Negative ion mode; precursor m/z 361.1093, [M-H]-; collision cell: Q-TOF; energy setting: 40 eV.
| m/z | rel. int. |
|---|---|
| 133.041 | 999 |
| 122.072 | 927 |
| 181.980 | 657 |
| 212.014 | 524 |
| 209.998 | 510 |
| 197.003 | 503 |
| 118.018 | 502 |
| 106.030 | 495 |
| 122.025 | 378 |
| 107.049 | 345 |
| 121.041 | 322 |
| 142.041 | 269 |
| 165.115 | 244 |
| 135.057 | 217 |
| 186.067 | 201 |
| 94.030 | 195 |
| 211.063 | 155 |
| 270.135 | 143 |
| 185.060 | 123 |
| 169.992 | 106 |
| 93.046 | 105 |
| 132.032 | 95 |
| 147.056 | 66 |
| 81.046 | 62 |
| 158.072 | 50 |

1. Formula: C15H18N6O3S
2. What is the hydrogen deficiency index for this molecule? 10
3. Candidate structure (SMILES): Cc1noc2ncc(S(=O)(=O)N3CCN(C)C(c4ncc[nH]4)C3)cc12
